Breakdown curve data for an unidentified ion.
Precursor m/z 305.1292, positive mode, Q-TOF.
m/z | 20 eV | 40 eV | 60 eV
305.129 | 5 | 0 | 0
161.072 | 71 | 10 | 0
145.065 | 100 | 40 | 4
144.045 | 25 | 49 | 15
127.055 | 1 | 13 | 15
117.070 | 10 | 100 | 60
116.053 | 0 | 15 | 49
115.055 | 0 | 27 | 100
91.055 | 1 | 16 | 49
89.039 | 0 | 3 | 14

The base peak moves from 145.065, C10H9O+, at the lowest energy to 115.055, C9H7+, at the highest.
ADDUCT: [M+H]+
FORMULA: C19H16N2O2
SMILES: N#CCc1ccc(C(=O)NCCc2cc3ccccc3o2)cc1
